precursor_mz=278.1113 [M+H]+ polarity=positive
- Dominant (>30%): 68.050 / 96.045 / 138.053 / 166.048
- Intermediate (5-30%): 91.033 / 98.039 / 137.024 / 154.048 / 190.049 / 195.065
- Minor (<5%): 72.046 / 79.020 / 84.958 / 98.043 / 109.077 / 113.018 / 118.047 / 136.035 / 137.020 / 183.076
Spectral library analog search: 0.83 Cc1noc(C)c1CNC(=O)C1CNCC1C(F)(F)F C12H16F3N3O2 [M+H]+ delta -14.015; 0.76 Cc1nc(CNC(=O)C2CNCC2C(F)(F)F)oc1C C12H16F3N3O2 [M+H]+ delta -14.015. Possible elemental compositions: C11H14F3N3O2 (+0.8 ppm), C6H15ClF3N7 (+3.9 ppm), C9H13F6N3 (+9.6 ppm); 22 CHNOPSFCl formulas within 10 ppm. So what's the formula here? C11H14F3N3O2. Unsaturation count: 5. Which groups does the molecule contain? amide; tertiary amine; pyrrolidine; trifluoromethyl. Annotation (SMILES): Cc1oncc1CN1CC(C(N)=O)C(C(F)(F)F)C1. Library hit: (3S,4S)-1-[(5-methyl-1,2-oxazol-4-yl)methyl]-4-(trifluoromethyl)pyrrolidine-3-carboxamide. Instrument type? Bruker timsTOF Pro 2. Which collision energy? 40 eV. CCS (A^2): 155.8.
